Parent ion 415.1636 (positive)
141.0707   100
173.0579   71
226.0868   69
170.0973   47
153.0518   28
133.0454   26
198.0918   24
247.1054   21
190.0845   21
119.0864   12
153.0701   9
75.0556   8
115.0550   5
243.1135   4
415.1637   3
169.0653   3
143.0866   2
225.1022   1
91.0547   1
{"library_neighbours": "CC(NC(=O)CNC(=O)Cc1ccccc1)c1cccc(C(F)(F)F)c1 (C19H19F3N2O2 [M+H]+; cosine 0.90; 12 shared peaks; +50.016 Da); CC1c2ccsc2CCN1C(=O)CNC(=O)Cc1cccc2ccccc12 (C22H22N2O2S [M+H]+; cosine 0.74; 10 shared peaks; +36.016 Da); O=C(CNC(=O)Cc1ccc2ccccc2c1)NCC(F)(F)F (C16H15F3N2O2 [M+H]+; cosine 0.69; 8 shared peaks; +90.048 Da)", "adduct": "[M+H]+", "formula": "C23H21F3N2O2", "fragments": "247.1054 C11H14F3N2O+, 226.0868 C14H12NO2+, 198.0918 C13H12NO+, 190.0845 C9H11F3N+, 173.0579 C9H8F3+", "groups": "amide; benzene ring; trifluoromethyl", "smiles": "CC(NC(=O)CNC(=O)Cc1cccc2ccccc12)c1cccc(C(F)(F)F)c1", "instrument": "Bruker timsTOF Pro 2", "collision_energy": "stepped 20/40/60 eV", "ccs": "204.3"}
